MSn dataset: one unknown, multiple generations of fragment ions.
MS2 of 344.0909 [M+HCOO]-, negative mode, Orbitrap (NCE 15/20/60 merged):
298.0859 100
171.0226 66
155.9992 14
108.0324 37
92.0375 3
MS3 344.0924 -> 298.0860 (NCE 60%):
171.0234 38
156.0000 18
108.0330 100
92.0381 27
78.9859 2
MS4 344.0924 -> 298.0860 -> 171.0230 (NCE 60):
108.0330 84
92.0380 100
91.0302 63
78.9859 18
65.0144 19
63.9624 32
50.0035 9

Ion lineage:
C13H18N3O6S- -(CH2O2)-> C12H16N3O4S- -(C6H9NO2)-> C6H7N2O2S-
formula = C12H17N3O4S
smiles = CS(=O)(=O)c1ccc(NC(=O)NC2CCOCC2)cn1
